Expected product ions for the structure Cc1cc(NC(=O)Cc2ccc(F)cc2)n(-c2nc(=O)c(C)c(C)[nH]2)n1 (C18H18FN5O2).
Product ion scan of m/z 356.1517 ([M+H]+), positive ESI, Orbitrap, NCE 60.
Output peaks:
>30%	98.0708 / 109.0443 / 220.1192 / 123.0548
5-30%	69.0079 / 139.0735
<5%	55.0539 / 68.0490
